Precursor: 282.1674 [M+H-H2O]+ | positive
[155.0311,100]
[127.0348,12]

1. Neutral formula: C16H23F2NO2
2. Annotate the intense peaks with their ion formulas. 155.0311 C8H5F2O+; 127.0348 C7H5F2+
3. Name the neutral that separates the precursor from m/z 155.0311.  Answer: C8H17N
4. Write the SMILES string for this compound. CCC(CC)(CCO)CNC(=O)c1cc(C)c(F)cc1F
5. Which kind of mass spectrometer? Bruker timsTOF Pro 2
6. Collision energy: 40 eV
7. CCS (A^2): 162.4
